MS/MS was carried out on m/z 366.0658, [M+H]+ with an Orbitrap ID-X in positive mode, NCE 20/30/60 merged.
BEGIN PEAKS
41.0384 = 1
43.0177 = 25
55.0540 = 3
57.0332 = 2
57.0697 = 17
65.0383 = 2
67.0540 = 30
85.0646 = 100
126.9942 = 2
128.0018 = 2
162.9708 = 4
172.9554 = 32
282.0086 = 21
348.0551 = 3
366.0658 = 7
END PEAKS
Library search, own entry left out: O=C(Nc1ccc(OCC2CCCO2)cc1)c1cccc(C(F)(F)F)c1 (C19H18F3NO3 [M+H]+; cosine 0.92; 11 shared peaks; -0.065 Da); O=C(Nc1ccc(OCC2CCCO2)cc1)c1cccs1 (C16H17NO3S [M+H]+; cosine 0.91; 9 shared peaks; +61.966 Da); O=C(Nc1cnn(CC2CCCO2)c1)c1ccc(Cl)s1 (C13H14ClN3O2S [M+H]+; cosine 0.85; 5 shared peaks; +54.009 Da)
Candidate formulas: C18H17Cl2NO3 (-0.1 ppm), C13H20Cl2F3NOS (-2.6 ppm), C14H18ClFNO5P (-2.7 ppm), C12H11F4N5O2S (+4.3 ppm); 63 CHNOPSFCl formulas within 5 ppm
Molecular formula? C18H17Cl2NO3
Report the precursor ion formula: C18H18Cl2NO3+
Informative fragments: 57.0697 = butyl cation
Structural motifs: amide, benzene ring, aryl chloride
Report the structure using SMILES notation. O=C(Nc1ccccc1OCC1CCCO1)c1cc(Cl)cc(Cl)c1
